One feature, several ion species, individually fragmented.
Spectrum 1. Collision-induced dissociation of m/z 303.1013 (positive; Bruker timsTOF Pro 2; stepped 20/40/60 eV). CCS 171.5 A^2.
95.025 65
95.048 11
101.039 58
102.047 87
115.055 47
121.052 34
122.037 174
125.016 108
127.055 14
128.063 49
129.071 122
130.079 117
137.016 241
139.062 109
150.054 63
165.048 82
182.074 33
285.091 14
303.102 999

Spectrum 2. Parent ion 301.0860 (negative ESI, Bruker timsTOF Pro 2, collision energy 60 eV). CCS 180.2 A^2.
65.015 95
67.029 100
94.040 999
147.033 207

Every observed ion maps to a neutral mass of 302.0940 from 303.1013 as [M+H]+; 302.0933 from 301.0860 as [M-H]-.
What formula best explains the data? C15H15ClN4O. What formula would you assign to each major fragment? from the [M+H]+ precursor, 137.016 C8H6Cl+; 130.079 C10H10+; 129.071 C10H9+; 125.016 C7H6Cl+; 102.047 C8H6+. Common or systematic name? 4-amino-N-{[1-(4-chlorophenyl)cyclopropyl]methyl}pyrimidine-5-carboxamide. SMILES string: Nc1ncncc1C(=O)NCC1(c2ccc(Cl)cc2)CC1.
